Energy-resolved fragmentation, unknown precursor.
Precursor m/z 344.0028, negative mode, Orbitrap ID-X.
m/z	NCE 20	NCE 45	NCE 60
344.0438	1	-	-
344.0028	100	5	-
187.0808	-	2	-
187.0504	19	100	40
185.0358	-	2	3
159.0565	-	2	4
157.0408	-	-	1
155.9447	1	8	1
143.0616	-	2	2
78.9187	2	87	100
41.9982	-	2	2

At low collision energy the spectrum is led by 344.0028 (C15H11BrN3O2-); at high energy, 78.9187 (Br-) takes over.
Which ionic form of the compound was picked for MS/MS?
[M-H]-
Candidate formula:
C15H12BrN3O2
Assigned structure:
c12cc(NC(=O)c3cncc(Br)c3)ccc1NC(=O)CC2
Give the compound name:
5-BROMO-N-(2-OXO-1,2,3,4-TETRAHYDROQUINOLIN-6-YL)PYRIDINE-3-CARBOXAMIDE
